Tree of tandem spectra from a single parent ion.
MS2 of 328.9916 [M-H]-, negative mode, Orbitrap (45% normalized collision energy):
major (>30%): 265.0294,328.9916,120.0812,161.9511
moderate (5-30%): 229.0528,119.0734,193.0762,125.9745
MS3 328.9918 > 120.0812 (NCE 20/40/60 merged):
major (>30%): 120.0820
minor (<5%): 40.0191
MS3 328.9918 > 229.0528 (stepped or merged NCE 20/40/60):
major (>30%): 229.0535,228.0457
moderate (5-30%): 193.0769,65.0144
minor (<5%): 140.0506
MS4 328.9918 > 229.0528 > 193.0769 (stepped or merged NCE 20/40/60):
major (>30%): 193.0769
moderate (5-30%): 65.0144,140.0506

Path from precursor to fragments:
C13H11Cl2N2O2S- -(C5HCl2NO2S)-> C8H10N-
Q: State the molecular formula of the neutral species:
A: C13H12Cl2N2O2S
Q: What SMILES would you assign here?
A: Cc1cc(C)cc(NS(=O)(=O)c2cnc(Cl)c(Cl)c2)c1
